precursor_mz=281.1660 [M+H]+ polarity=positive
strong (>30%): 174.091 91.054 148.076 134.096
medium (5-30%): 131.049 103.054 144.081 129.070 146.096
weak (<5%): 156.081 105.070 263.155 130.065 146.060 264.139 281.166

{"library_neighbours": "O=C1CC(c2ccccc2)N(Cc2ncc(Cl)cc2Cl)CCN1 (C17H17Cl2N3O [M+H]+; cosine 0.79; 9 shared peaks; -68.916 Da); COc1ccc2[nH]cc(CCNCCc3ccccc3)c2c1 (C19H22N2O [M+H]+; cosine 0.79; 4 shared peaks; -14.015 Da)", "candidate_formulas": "C16H25O2P (-1.8 ppm), C17H25ClO (-2.4 ppm), C10H22ClFN6 (+3.1 ppm), C18H20N2O (+4.1 ppm); 7 CHNOPSFCl formulas within 5 ppm", "formula": "C18H20N2O", "fragments": "174.091 C11H12NO+; 148.076 C9H10NO+; 134.096 C9H12N+; 131.049 C9H7O+; 91.054 C7H7+", "diagnostic_ions": "91.054 = benzyl/tropylium", "smiles": "NCCN(Cc1ccccc1)C(=O)C1Cc2ccccc21", "instrument": "Orbitrap ID-X", "collision_energy": "30% (normalized)"}
